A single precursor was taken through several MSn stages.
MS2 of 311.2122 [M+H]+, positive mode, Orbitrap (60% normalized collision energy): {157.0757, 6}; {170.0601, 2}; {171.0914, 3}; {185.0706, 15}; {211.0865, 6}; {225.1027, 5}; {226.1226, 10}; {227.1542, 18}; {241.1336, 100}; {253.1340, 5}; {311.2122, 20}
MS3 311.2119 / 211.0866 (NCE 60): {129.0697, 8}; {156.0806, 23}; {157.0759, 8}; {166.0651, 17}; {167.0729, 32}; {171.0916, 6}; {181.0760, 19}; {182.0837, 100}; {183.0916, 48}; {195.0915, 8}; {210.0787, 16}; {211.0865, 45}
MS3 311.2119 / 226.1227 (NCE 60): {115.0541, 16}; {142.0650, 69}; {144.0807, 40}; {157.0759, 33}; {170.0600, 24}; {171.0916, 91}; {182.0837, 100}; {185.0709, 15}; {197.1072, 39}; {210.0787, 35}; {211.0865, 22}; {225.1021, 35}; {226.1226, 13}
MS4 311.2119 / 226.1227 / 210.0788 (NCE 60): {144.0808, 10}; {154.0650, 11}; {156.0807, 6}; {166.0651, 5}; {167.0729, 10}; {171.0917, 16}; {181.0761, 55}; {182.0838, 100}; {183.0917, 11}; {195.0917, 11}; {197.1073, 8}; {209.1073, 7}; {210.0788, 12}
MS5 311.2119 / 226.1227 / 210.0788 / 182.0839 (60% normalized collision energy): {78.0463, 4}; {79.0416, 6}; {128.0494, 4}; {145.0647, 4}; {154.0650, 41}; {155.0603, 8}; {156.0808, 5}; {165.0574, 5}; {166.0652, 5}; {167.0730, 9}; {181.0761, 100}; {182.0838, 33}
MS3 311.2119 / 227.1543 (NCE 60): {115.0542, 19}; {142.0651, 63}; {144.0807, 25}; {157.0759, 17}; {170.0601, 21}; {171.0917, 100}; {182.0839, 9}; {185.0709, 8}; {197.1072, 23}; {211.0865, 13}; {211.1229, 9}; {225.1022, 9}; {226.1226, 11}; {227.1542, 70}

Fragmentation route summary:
C20H27N2O+, minus C7H16 gives C13H11N2O+
C20H27N2O+, minus C5H11N gives C15H16NO+
C20H27N2O+, minus C5H8O gives C15H19N2+
FORMULA: C20H26N2O
CLASS: Organoheterocyclic compounds > Quinolines and derivatives > Benzoquinolines
SMILES: CCCCCNc1c2c(nc3ccccc13)CC(C)(C)CC2=O
